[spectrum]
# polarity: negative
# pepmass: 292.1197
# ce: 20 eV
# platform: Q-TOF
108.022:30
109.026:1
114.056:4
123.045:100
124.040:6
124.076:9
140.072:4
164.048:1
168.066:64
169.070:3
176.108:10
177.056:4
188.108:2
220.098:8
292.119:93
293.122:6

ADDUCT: [M-H]-
FORMULA: C15H19NO5
SMILES: COc1ccccc1OC(C)C(=O)NC(C(=O)O)C1CC1
